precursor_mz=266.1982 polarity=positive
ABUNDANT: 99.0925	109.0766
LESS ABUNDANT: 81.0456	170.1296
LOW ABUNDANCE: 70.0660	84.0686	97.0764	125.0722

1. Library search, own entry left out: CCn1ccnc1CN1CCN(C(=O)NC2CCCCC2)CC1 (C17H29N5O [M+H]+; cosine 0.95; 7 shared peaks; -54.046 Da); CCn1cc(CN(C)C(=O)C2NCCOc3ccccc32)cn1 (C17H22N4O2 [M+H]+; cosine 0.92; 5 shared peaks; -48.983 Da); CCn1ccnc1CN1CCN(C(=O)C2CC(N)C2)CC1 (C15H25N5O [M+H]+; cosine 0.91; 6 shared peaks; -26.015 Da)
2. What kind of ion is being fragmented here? [M+H]+
3. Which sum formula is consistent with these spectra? C13H23N5O
4. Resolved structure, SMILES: CCNC(=O)N1CCN(Cc2nccn2CC)CC1
5. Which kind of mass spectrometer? Bruker timsTOF Pro 2
6. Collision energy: 40 eV
